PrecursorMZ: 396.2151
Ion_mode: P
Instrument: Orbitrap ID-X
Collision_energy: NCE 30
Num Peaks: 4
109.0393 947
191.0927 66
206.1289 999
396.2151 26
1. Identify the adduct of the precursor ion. [M+H]+
2. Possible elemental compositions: C25H30FNS (-1.2 ppm), C18H30N5O3P (-2.0 ppm), C20H25N7O2 (+2.2 ppm), C12H29N9O4S (+3.8 ppm), C15H31FN5O4P (-4.9 ppm); 32 CHNOPSFCl formulas within 5 ppm
3. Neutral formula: C20H25N7O2
4. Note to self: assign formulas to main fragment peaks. 206.1289 C11H16N3O+, 191.0927 C9H11N4O+, 109.0393 C5H5N2O+
5. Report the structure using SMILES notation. O(CC1CCN(C(=O)c2cncn2C)CC1)c1cc(-n2nc(C)cc2C)ncn1
